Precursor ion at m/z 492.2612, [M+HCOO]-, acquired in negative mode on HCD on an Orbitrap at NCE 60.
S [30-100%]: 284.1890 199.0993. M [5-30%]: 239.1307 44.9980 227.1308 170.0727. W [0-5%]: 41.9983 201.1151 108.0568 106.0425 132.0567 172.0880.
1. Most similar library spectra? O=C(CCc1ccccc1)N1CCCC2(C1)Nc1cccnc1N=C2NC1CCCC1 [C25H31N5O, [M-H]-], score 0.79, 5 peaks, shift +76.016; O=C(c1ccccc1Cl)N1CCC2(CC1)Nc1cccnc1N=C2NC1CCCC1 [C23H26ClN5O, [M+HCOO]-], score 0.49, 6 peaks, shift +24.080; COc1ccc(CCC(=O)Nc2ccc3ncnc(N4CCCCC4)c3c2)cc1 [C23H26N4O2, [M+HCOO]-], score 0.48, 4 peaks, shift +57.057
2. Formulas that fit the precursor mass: C23H37ClF3N3 (+0.4 ppm), C18H34F5N5O2 (-0.6 ppm), C26H33N5O2 (-1.0 ppm), C20H39Cl2N7 (-3.1 ppm), C20H37F4NO5 (+4.9 ppm); 37 CHNOPSFCl formulas within 5 ppm
3. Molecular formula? C26H33N5O2
4. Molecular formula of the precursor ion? C27H34N5O4-
5. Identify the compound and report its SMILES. CCOc1ccc(CC(=O)N2CCC3(CC2)Nc2cccnc2N=C3NC2CCCC2)cc1
6. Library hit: 1-[3'-(CYCLOPENTYLAMINO)-1'H-SPIRO[PIPERIDINE-4,2'-PYRIDO[2,3-B]PYRAZIN]-1-YL]-2-(4-ETHOXYPHENYL)ETHAN-1-ONE
